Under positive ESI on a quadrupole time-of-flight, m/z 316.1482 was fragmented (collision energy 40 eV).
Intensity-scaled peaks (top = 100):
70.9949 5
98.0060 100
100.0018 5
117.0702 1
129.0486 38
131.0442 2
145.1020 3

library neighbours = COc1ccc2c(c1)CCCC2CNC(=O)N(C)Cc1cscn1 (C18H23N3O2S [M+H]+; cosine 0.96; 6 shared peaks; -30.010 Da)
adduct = [M+H]+
neutral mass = 315.1405
candidate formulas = C17H21N3OS (+1.2 ppm), C16H23ClFNO2 (+2.5 ppm), C14H19F6N (-4.0 ppm), C9H17F4N7O (-6.8 ppm), C9H20ClF2N7O (+7.4 ppm); 34 CHNOPSFCl formulas within 10 ppm
formula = C17H21N3OS
smiles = CN(Cc1cscn1)C(=O)NCC1CCCc2ccccc21
